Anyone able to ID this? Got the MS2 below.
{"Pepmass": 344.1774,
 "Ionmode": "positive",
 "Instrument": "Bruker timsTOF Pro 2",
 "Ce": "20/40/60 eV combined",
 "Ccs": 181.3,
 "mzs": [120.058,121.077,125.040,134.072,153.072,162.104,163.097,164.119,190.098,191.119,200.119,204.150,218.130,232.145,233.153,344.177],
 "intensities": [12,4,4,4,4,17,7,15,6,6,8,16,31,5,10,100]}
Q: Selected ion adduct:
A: [M+H]+
Q: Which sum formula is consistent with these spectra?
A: C19H22FN3O2
Q: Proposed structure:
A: CCC(Oc1ccccc1F)C(=O)Nc1cccnc1N1CCCC1
